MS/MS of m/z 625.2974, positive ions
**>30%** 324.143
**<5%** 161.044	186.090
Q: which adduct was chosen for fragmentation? [2M+Na]+
Molecule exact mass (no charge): 301.1539
Anyone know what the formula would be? C15H19N5O2
Annotate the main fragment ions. 324.143 C15H19N5NaO2+, 161.044 C5H6N4NaO+
Identify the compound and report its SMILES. COc1cccc2c1CCN(C(=O)NCc1ncnn1C)C2
Instrument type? Bruker timsTOF Pro 2
Energy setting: stepped 20/40/60 eV
CCS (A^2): 240.6
